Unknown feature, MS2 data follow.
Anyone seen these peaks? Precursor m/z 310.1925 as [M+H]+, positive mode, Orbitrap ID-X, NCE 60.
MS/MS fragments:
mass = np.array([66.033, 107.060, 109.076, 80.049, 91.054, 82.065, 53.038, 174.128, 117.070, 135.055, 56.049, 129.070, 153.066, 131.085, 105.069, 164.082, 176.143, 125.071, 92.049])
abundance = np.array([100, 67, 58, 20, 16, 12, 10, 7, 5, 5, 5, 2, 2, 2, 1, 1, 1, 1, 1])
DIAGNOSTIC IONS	91.054 = benzyl/tropylium
FORMULA	C19H23N3O
SMILES	Cc1ncnc(C(=O)N2CCC(Cc3ccccc3)CC2)c1C
